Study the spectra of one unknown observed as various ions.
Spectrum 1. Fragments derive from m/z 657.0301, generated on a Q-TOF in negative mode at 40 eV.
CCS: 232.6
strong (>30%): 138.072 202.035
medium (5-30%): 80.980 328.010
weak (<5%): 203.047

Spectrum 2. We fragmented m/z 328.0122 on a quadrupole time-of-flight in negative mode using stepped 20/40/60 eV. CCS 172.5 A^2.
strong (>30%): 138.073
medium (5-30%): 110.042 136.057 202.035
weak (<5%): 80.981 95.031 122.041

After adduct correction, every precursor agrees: 329.0187 from 657.0301 as [2M-H]-; 329.0195 from 328.0122 as [M-H]-.
Chemical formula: C13H12FNO4S2. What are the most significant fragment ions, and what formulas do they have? from the [2M-H]- precursor, 202.035 C8H9FNO2S-; 138.072 C8H9FN-; 80.980 C4HS-. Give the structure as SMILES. S(=O)(=O)(c1cc(C(=O)O)cs1)N(CC)c1cccc(F)c1.
